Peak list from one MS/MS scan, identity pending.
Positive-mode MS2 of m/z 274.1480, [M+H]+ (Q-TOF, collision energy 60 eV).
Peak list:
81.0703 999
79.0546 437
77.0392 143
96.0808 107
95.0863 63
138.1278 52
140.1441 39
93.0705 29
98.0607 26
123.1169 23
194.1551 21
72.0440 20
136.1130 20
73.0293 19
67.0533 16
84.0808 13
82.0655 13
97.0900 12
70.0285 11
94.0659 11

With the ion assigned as [M+H]+, the free molecule has mass 274.1480 - 1.0073 = 273.1407.
Of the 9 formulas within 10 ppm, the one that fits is C13H23NO3S (+3.1 ppm, RDBE 3).
Fragment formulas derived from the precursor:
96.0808 C6H10N+, loss of C7H14O3S
95.0863 C7H11+, loss of C6H13NO3S
81.0703 C6H9+, loss of C7H15NO3S
79.0546 C6H7+, loss of C7H17NO3S
77.0392 C6H5+, loss of C7H19NO3S
Proposed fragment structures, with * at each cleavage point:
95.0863 *CC1CCCCC1*
81.0703 *C1CCCCC1*
79.0546 *C1CCCCC1*
The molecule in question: 3-methanesulfonyl-1-(2-methyl-octahydro-1H-indol-1-yl)propan-1-one (C13H23NO3S), SMILES N1(C(=O)CCS(C)(=O)=O)C(C)CC2CCCCC21.
